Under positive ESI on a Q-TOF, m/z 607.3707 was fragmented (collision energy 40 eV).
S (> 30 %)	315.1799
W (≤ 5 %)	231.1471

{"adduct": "[2M+Na]+", "formula": "C15H24N4O2", "fragments": "315.1799 C15H24N4NaO2+, 231.1471 C12H20N2NaO+", "smiles": "Cc1nc(C2(NC(=O)NC3CCCCC3)CCCC2)no1"}
